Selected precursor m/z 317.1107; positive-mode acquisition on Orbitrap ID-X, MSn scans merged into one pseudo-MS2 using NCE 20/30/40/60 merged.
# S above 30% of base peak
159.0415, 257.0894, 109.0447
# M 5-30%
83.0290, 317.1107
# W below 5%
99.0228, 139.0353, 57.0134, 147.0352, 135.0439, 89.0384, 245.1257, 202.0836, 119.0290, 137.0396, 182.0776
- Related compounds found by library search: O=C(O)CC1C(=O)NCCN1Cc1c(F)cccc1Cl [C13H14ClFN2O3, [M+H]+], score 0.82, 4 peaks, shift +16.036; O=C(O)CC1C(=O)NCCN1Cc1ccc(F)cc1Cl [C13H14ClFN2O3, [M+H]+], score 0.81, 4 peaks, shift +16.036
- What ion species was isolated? [M+H]+
- Candidate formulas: C20H16N2S (0.0 ppm), C14H15F3N2O3 (-0.2 ppm), C18H18FO2P (+1.8 ppm), C11H22ClFN2O3S (+3.3 ppm); 33 CHNOPSFCl formulas within 5 ppm
- Determine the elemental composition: C14H15F3N2O3
- State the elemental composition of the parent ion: C14H16F3N2O3+
- Major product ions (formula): 257.0894 C12H12F3N2O+, 159.0415 C8H6F3+, 109.0447 C7H6F+, 99.0228 C8H3+
- Precursor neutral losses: C2H4O2 (acetic acid) to 257.0894
- Annotation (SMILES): O=C(O)CC1C(=O)NCCN1Cc1ccccc1C(F)(F)F
